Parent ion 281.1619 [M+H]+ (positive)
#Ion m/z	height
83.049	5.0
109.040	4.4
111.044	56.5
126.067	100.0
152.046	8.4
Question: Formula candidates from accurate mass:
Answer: C11H25N2O4P (-2.0 ppm), C13H20N4O3 (+3.9 ppm), C11H22F2N4S (+4.6 ppm), C11H17FN8 (-5.0 ppm), C13H28O2S2 (+5.5 ppm); 12 CHNOPSFCl formulas within 10 ppm
Question: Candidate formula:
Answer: C13H20N4O3
Question: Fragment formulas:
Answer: 152.046 C6H6N3O2+; 126.067 C5H8N3O+; 111.044 C6H7O2+; 109.040 C5H5N2O+; 83.049 C5H7O+
Question: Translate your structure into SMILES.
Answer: COc1cncnc1NC(=O)NC(C)C1CCOCC1
Question: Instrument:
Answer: Bruker timsTOF Pro 2
Question: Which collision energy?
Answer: 40 eV
